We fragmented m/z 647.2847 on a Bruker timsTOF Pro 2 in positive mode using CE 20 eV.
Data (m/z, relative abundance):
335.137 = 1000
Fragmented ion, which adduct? [2M+Na]+. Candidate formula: C18H20N2O3. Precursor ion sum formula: C36H40N4NaO6+. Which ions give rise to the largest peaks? 335.137 C18H20N2NaO3+.
